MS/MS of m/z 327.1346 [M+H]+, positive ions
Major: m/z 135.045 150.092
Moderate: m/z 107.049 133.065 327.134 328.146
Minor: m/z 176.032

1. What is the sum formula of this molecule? C18H18N2O4
2. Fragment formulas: 150.092 C9H12NO+; 135.045 C8H7O2+; 133.065 C9H9O+; 107.049 C7H7O+
3. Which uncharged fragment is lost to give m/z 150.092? C9H7NO3
4. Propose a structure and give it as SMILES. C(=O)(NCc1ccc2c(c1)OCO2)NCC1Cc2ccccc2O1
5. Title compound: 1-[(1,3-dioxaindan-5-yl)methyl]-3-[(2,3-dihydro-1-benzofuran-2-yl)methyl]urea
6. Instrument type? Bruker timsTOF Pro 2
7. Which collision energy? 20 eV
8. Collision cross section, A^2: 174.2
